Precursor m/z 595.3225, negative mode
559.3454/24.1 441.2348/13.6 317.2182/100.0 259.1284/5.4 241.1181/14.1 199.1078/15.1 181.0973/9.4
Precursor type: [M+Cl]-
Which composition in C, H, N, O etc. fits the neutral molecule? C25H48N6O8
Which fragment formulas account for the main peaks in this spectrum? 559.3454 C25H47N6O8-; 441.2348 C20H33N4O7-; 317.2182 C14H29N4O4-
To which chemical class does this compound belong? Carboxylic acids and derivatives / Carboxylic acid derivatives
Natural-product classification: Fatty acids > Fatty amides > N-acyl amines
In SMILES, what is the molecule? CC(=O)N(O)CCCCCNC(=O)CCC(=O)N(O)CCCCCNC(=O)CCC(=O)N(O)CCCCCN
Exam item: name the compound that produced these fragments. deferoxamine
Which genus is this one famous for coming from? Streptomyces
Instrument: Orbitrap ID-X
Collision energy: NCE 20
